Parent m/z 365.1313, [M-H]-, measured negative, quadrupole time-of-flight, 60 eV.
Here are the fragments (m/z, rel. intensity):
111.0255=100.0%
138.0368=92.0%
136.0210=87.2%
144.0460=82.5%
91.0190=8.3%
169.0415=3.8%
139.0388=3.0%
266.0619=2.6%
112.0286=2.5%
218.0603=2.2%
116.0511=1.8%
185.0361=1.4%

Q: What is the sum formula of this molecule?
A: C21H19FN2O3
Q: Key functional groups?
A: amide, benzene ring, pyridine, aryl fluoride
Q: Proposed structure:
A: CC1(C)CC(NC(=O)c2c[nH]c(=O)c3ccccc23)c2ccc(F)cc2O1
Q: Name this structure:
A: N-(7-fluoro-2,2-dimethyl-3,4-dihydro-2H-1-benzopyran-4-yl)-1-oxo-1,2-dihydroisoquinoline-4-carboxamide
